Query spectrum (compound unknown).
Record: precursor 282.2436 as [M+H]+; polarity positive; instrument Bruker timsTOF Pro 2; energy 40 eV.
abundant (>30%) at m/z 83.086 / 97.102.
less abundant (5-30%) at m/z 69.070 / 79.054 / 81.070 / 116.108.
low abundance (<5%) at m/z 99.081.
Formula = C17H31NO2
Smiles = CCCCC1CCC(C(=O)NCC2CCCOC2)CC1
Name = 4-butyl-N-[(oxan-3-yl)methyl]cyclohexane-1-carboxamide
